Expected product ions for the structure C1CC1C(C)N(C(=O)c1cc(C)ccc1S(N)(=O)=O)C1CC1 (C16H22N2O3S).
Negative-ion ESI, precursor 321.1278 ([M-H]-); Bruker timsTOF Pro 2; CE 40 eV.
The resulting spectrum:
M/Z	int (%)
78.9733	6
79.9813	41
161.0714	3
169.0206	100
172.0758	7
253.0641	4
281.0974	5
321.1264	46
CCS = 182.7
